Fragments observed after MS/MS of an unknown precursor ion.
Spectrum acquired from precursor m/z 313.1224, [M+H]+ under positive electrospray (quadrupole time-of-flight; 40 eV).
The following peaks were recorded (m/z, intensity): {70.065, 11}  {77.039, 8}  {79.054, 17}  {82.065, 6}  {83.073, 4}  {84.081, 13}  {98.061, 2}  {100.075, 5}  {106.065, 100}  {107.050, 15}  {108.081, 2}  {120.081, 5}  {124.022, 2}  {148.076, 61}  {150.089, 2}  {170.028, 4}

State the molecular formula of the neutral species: C14H20N2O4S. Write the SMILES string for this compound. CC(=O)Nc1ccc(C)c(S(=O)(=O)N2CCCC2CO)c1.
